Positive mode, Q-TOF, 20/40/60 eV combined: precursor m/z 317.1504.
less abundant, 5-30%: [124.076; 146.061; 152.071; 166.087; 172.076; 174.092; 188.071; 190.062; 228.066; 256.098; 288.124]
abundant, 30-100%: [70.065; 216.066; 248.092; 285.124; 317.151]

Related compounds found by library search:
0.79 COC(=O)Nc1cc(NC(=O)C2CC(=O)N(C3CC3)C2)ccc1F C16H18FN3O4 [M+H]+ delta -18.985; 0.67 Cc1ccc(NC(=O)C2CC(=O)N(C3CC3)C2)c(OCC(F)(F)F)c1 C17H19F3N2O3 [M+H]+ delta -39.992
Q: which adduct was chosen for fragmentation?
[M+H]+
Exact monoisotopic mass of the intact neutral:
316.1423
Formula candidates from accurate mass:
C11H26Cl2N4O2 (-0.5 ppm), C17H20N2O4 (+2.6 ppm), C15H22F2N2OS (+3.3 ppm), C10H17FN8O3 (+7.5 ppm); 45 CHNOPSFCl formulas within 10 ppm
Determine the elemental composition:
C17H20N2O4
What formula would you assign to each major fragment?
288.124 C16H18NO4+; 285.124 C16H17N2O3+; 256.098 C15H14NO3+; 248.092 C13H14NO4+; 216.066 C12H10NO3+; 190.062 C11H10O3+; 174.092 C11H12NO+; 70.065 C4H8N+
Fingerprint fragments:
70.065 = pyrrolinium (proline/pyrrolidine immonium)
Resolved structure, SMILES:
O=C(Nc1cc(C(=O)OC)ccc1C)C1CC(=O)N(C2CC2)C1
